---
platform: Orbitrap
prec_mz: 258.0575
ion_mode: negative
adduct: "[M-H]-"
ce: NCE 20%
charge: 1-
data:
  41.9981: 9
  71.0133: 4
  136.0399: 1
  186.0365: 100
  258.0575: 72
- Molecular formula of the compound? C11H11F2NO4
- Composition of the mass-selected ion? C11H10F2NO4-
- Major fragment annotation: 71.0133 C3H3O2-, 41.9981 CNO-
- Molecular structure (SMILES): c1c(OC(F)F)cccc1C(=O)NCCC(=O)O
